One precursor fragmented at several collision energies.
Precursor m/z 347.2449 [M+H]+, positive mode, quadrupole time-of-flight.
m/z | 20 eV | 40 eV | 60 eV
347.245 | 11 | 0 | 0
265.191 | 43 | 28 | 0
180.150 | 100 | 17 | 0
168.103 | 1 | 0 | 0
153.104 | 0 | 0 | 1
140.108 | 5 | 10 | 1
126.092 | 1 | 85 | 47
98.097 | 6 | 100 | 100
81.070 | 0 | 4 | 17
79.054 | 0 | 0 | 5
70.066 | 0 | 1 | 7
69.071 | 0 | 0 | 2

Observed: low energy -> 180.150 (C10H18N3+) base peak; high energy -> 98.097 (C6H12N+) base peak.
1. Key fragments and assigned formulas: 265.191 C15H25N2O2+, 180.150 C10H18N3+, 140.108 C8H14NO+, 126.092 C7H12NO+, 98.097 C6H12N+, 81.070 C6H9+
2. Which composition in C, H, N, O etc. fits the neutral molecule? C19H30N4O2
3. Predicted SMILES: CC(=O)NC(C(=O)N1CCCCC1Cn1cc(C)cn1)C1CCCC1
